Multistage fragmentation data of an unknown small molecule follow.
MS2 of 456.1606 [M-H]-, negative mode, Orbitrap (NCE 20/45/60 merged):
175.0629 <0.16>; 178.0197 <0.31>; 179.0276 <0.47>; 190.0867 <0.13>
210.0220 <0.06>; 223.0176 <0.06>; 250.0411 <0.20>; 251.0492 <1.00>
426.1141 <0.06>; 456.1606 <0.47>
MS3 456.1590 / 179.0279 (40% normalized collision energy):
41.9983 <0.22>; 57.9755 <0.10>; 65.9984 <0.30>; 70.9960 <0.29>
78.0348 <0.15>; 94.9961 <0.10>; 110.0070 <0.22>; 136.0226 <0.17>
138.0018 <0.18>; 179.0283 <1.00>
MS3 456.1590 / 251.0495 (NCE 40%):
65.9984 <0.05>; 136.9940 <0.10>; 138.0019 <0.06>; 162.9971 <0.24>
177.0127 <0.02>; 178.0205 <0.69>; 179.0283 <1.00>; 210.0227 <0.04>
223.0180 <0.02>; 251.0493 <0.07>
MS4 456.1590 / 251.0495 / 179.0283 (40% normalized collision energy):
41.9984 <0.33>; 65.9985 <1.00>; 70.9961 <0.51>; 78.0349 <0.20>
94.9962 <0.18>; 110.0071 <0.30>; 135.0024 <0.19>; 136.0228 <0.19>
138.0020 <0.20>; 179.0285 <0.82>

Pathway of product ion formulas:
C23H26N3O5S-, minus C15H19NO4 gives C8H7N2OS-
C23H26N3O5S-, minus C12H15NO2 gives C11H11N2O3S-, minus C3H4O2 gives C8H7N2OS-
Which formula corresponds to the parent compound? C23H27N3O5S
Structure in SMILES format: CCOC(=O)c1sc2nc(CN3CCc4cc(OC)c(OC)cc4C3C)[nH]c(=O)c2c1C
